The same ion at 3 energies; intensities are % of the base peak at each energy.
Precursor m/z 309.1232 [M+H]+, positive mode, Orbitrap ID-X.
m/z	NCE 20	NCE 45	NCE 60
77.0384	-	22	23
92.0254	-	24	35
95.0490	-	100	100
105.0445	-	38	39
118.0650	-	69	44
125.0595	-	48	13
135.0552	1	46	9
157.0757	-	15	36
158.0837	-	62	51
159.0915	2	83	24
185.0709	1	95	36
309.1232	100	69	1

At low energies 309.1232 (C18H17N2O3+) dominates the spectrum; 95.0490 (C6H7O+) does so at high energies.
Fragment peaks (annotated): 185.0709 C11H9N2O+; 159.0915 C10H11N2+; 158.0837 C10H10N2+; 157.0757 C10H9N2+; 125.0595 C7H9O2+; 95.0490 C6H7O+; 92.0254 C6H4O+; 77.0384 C6H5+. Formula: C18H16N2O3. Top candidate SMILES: COc1ccc(OC(=O)c2cnn(-c3ccccc3)c2C)cc1.
